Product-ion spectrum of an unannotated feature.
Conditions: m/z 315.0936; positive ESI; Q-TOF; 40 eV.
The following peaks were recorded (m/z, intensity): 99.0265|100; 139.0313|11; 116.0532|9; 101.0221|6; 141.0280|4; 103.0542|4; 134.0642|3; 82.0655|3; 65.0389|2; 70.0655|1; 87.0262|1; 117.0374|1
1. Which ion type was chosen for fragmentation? [M+H]+
2. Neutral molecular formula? C14H19ClN2O2S
3. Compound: 1-[2-(2-chlorophenyl)ethyl]-3-[(3-hydroxythiolan-3-yl)methyl]urea
4. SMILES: O=C(NCCc1ccccc1Cl)NCC1(O)CCSC1
